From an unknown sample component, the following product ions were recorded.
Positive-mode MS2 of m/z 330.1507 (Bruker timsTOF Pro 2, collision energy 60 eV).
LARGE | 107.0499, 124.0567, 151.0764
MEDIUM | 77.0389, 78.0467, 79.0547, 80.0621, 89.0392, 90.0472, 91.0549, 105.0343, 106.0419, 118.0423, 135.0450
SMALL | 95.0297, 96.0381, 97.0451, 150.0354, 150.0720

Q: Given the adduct [M+H]+, what is the neutral mass? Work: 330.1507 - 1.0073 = 329.1434 Da.
Of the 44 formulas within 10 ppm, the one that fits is C19H20FNO3 (+2.1 ppm, RDBE 10).
What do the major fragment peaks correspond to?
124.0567 C7H7FN+, loss of C12H14O3
80.0621 C6H8+, loss of C13H13FNO3
79.0547 C6H7+, loss of C13H14FNO3
78.0467 C6H6+, loss of C13H15FNO3
77.0389 C6H5+, loss of C13H16FNO3; phenyl
Output: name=2-(3,4-dimethoxyphenyl)-1-(7-fluoro-1,2,3,4-tetrahydroquinolin-1-yl)ethan-1-one; formula=C19H20FNO3; smiles=COc1ccc(CC(=O)N2CCCc3ccc(F)cc32)cc1OC
